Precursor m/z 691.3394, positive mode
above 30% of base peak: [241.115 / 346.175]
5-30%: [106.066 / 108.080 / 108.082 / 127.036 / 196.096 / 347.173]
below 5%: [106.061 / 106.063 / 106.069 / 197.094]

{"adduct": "[2M+H]+", "formula": "C19H21F2N3O", "smiles": "CC(NC1CCCN(Cc2ccc(F)cc2F)C1=O)c1cccnc1", "name": "1-[(2,4-difluorophenyl)methyl]-3-{[1-(pyridin-3-yl)ethyl]amino}piperidin-2-one", "instrument": "Bruker timsTOF Pro 2", "collision_energy": "20/40/60 eV combined", "ccs": "248.5"}
